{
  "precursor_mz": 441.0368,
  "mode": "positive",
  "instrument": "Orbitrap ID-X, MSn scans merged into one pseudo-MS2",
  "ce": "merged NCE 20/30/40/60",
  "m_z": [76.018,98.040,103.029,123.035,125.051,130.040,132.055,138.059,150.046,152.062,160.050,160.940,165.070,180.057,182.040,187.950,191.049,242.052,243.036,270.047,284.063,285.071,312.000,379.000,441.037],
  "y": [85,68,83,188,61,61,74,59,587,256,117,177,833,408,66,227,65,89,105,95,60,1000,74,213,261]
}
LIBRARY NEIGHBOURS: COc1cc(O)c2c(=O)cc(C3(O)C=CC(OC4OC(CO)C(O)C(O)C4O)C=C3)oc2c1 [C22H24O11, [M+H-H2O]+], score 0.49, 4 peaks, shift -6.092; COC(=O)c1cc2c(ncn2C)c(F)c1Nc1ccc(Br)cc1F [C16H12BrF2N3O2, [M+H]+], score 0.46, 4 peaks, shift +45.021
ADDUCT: [M+H]+
FORMULA: C17H15BrF2N4O3
GROUPS: amide, alcohol, aniline nitrogen, benzene ring, imidazole, aryl fluoride, aryl bromide
SMILES: Cn1cnc2c(F)c(Nc3ccc(Br)cc3F)c(C(=O)NOCCO)cc21
NAME: Binimetinib
